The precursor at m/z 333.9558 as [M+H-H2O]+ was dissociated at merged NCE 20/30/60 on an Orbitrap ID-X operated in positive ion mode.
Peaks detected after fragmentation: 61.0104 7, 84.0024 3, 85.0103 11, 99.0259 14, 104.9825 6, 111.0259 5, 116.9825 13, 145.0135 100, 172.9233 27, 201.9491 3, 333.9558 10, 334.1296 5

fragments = 172.9233 C5H2BrO2+, 145.0135 C6H9S2+, 99.0259 C5H7S+
formula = C11H14BrNO3S2
smiles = Brc1ccc(C(=O)NCC2(O)CSCCSC2)o1
